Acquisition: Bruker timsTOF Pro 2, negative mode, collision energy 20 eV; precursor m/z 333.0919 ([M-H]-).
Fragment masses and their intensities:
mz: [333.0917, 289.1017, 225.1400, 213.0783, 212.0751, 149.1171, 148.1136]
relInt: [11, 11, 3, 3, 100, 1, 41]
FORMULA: C16H18N2O4S
FRAGMENTS: 289.1017 C15H17N2O2S-; 212.0751 C10H14NO2S-; 148.1136 C10H14N-
RDBE: 9
SMILES: CC(C)c1ccc(N(C)S(=O)(=O)c2cc(C(=O)O)ccn2)cc1
